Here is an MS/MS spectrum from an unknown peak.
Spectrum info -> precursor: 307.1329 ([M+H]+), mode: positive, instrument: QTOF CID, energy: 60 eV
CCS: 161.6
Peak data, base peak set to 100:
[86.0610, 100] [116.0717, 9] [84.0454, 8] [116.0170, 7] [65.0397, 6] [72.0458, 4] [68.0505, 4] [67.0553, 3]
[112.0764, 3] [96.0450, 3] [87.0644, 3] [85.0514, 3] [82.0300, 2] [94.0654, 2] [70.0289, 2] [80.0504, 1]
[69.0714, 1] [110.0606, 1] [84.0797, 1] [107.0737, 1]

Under [M+H]+, neutral M equals 307.1329 - 1.0073 = 306.1256 Da.
Accurate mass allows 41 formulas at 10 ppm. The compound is C12H22N2O5S (+2.2 ppm, 3 rings plus double bonds).
Can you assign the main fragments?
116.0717 C5H10NO2+, loss of C7H13NO3S
116.0170 C4H6NOS+, loss of C8H17NO4
86.0610 C4H8NO+, loss of C8H15NO4S
84.0454 C4H6NO+, loss of C8H17NO4S
72.0458 C3H6NO+, loss of C9H17NO4S
68.0505 C4H6N+, loss of C8H17NO5S
65.0397 C5H5+, loss of C7H18N2O5S
Substructures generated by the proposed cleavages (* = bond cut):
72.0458 *C(*)C(=O)NC
65.0397 *CC1(*)CC1C
Matched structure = rac-4-{[(1R,2R)-1-(methoxymethyl)-2-methylcyclopropyl]sulfonyl}-N-methylmorpholine-2-carboxamide, C12H22N2O5S, CNC(=O)C1CN(S(=O)(=O)C2(COC)CC2C)CCO1
